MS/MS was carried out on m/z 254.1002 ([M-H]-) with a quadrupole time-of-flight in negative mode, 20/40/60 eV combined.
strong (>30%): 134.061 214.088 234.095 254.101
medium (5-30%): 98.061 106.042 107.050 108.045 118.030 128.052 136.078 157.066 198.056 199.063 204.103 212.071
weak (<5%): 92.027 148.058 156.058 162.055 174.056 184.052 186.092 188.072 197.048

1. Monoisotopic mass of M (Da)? 255.1071
2. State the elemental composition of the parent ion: C13H14F2NO2-
3. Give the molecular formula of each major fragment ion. 234.095 C13H13FNO2-; 214.088 C13H12NO2-; 134.061 C8H8NO-
4. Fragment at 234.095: C13H13FNO2-
5. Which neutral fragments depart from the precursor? FH (hydrogen fluoride) to 234.095
6. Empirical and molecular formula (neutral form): C13H15F2NO2
7. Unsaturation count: 6
8. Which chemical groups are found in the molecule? amide; phenol; benzene ring
9. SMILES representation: CC1C(C(=O)N(C)Cc2cccc(O)c2)C1(F)F
